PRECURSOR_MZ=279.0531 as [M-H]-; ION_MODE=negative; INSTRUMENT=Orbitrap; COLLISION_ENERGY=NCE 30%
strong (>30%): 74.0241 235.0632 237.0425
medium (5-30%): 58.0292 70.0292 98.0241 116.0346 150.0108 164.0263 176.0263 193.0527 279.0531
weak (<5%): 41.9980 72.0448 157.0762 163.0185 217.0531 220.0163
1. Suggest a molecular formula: C13H13ClN2O3
2. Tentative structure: CC(=O)NC(Cc1c[nH]c2c(Cl)cccc12)C(=O)O
